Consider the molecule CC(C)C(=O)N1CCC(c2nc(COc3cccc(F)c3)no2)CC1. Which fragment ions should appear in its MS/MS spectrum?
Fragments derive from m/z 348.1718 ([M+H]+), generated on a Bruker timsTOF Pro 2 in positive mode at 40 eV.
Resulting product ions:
strong (>30%): 84.0806 [C5H10N+] 112.0760 [C6H10NO+] 150.0355 167.0618 [C8H8FN2O+]
medium (5-30%): 94.0653 [C6H8N+] 95.0293 [C6H4F+] 125.0399 [C7H6FO+] 278.1305 [C14H17FN3O2+]
CCS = 174.7
